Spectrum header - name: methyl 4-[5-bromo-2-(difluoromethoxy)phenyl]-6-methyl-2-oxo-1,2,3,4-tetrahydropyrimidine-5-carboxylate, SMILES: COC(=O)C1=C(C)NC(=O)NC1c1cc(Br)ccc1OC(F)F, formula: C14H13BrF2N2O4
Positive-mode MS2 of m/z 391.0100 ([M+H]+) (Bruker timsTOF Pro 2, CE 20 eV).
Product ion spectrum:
1) 85.039(2)
2) 126.055(9)
3) 146.062(100)
4) 169.062(5)
5) 211.953(4)
6) 266.966(45)
7) 279.997(13)
8) 280.980(52)
9) 281.991(29)
10) 333.968(2)
11) 335.971(4)
12) 350.997(25)
13) 371.002(6)
14) 373.002(11)
15) 391.011(15)
CCS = 175.7
